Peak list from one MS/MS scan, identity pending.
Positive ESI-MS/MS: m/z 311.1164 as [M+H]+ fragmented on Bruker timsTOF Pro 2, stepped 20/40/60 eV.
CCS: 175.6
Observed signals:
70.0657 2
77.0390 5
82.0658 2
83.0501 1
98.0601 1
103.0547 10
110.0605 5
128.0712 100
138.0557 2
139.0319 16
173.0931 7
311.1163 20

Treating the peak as [M+H]+ leaves a neutral of 311.1164 - 1.0073 = 310.1091 Da.
Note: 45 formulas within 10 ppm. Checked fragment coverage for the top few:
C10H16F2N4O5 +0.8 ppm, 92%
C15H19ClN2O3 +2.3 ppm, 99%
C13H18N4O3S -2.7 ppm, 89%
C8H13F3N8O2 -7.2 ppm, 95%
C16H14N4O3 +8.2 ppm, 89%
Fragment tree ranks C15H19ClN2O3 first (+2.3 ppm, RDBE 7).
Fragment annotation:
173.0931 C7H13N2O3+, loss of C8H7Cl
139.0319 C8H8Cl+, loss of C7H12N2O3
128.0712 C6H10NO2+, loss of C9H10ClNO
110.0605 C6H8NO+, loss of C9H12ClNO2
103.0547 C8H7+, loss of C7H13ClN2O3
77.0390 C6H5+, loss of C9H15ClN2O3; phenyl
Rough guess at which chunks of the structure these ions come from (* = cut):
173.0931 *NC(=O)CN1CCC(C(=O)O)C1
139.0319 *C(C)c1ccccc1Cl
128.0712 *CN1CCC(C(=O)O)C1
103.0547 *c1ccccc1C(*)C
The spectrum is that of 1-({[1-(2-chlorophenyl)ethyl]carbamoyl}methyl)pyrrolidine-3-carboxylic acid, C15H19ClN2O3, SMILES C1CN(CC(=O)NC(C)c2ccccc2Cl)CC1C(=O)O.
